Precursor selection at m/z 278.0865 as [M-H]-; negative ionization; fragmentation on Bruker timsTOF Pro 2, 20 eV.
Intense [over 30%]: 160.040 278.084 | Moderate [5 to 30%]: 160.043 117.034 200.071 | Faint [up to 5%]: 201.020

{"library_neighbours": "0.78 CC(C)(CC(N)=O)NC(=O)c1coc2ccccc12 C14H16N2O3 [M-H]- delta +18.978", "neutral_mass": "279.0929", "formula": "C14H17NO3S", "smiles": "CSCC(CCO)NC(=O)c1coc2ccccc12"}
